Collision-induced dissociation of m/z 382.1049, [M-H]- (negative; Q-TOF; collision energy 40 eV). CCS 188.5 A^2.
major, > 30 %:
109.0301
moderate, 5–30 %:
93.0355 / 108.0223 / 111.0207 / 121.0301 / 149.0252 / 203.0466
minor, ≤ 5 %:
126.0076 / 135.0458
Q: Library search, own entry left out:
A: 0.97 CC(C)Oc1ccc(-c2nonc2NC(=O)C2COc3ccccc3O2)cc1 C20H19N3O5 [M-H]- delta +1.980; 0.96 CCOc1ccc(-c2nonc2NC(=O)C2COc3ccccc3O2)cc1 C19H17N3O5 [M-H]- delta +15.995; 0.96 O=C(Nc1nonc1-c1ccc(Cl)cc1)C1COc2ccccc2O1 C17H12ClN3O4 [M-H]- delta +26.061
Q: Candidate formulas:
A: C17H17ClF3N5 (-0.7 ppm), C19H17N3O6 (+1.2 ppm), C15H19ClFN7S (+6.9 ppm), C16H21N3O6S (-7.6 ppm); 134 CHNOPSFCl formulas within 10 ppm
Q: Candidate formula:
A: C19H17N3O6
Q: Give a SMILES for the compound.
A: N(C(=O)C1COc2ccccc2O1)c1nonc1-c1ccc(OC)c(OC)c1
